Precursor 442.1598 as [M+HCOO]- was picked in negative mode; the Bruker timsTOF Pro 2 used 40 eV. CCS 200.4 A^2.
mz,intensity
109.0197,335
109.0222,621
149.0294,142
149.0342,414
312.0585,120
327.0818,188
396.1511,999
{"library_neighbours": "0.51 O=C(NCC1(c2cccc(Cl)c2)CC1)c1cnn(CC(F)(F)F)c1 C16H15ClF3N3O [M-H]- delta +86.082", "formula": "C19H22F3N3O3", "smiles": "COc1ccc(CNC(=O)c2cnn(CC(F)(F)F)c2)cc1OC1CCCC1", "name": "N-{[3-(cyclopentyloxy)-4-methoxyphenyl]methyl}-1-(2,2,2-trifluoroethyl)-1H-pyrazole-4-carboxamide"}
